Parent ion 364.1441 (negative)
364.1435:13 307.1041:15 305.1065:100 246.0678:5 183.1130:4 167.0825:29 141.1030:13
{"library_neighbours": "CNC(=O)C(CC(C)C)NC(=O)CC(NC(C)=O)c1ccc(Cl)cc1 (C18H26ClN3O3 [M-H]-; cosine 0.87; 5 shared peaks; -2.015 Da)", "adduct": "[M-H]-", "candidate_formulas": "C18H24ClN3O3 (+2.1 ppm), C16H26ClF2N3S (+2.7 ppm), C14H22F3N5OS (+4.5 ppm); 73 CHNOPSFCl formulas within 10 ppm", "formula": "C18H24ClN3O3", "fragments": "305.1065 C16H18ClN2O2-; 183.1130 C9H15N2O2-; 167.0825 C8H11N2O2-; 141.1030 C7H13N2O-", "groups": "amide; benzene ring; aryl chloride", "smiles": "CNC(=O)C1(NC(=O)CC(NC(C)=O)c2ccc(Cl)cc2)CCCC1", "instrument": "Bruker timsTOF Pro 2", "collision_energy": "20/40/60 eV combined", "ccs": "187.0"}
